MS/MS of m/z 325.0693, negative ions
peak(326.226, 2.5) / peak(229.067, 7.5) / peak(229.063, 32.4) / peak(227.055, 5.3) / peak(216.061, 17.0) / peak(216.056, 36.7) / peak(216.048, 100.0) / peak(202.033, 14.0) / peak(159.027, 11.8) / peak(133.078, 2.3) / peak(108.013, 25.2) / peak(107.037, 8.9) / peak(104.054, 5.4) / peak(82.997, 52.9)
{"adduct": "[M-H]-", "candidate_formulas": "C14H18N2O3S2 (+2.1 ppm), C11H16F6O2S (-2.9 ppm), C14H12F6O2 (+7.4 ppm), C12H9F3N6O2 (+8.2 ppm), C12H17F3N2OS2 (+9.6 ppm); 82 CHNOPSFCl formulas within 10 ppm", "formula": "C14H18N2O3S2", "fragments": "229.067 C9H13N2O3S-; 216.048 C12H10NOS-; 202.033 C11H8NOS-; 108.013 C2H6NO2S-; 82.997 C4H3S-", "smiles": "COc1cc(NCc2ccsc2)ccc1S(=O)(=O)N(C)C", "instrument": "Bruker timsTOF Pro 2", "collision_energy": "40 eV", "ccs": "177.2"}
